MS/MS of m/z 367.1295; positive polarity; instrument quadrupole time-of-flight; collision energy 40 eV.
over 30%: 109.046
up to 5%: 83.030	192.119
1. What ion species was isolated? [M+H]+
2. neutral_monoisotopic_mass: 366.1214
3. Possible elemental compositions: C18H20F2N2O2S (+2.4 ppm), C10H25ClFN4O5P (-3.5 ppm), C14H19N6O4P (+4.6 ppm); 118 CHNOPSFCl formulas within 10 ppm
4. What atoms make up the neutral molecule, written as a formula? C18H20F2N2O2S
5. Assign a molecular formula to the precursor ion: C18H21F2N2O2S+
6. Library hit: 4-fluoro-N-{1-[(4-fluorophenyl)methyl]piperidin-4-yl}benzene-1-sulfonamide
7. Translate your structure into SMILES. c1cc(F)ccc1CN1CCC(NS(=O)(=O)c2ccc(F)cc2)CC1
